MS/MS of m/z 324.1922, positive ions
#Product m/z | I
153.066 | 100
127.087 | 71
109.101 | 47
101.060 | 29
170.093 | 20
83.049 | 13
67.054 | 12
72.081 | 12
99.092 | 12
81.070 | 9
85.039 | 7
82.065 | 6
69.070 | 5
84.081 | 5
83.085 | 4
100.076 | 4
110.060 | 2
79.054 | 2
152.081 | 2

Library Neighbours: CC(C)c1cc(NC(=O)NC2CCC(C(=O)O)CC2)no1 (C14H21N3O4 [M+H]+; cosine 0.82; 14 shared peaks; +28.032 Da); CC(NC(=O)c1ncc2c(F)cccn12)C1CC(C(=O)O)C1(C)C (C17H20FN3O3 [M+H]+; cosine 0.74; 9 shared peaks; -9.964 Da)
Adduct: [M+H]+
Neutral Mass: 323.1845
Formula: C16H25N3O4
Smiles: CC(C)c1cc(NC(=O)NC(C)C2CC(C(=O)O)C2(C)C)no1
Instrument: Bruker timsTOF Pro 2
Collision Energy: 40 eV
Ccs: 181.7
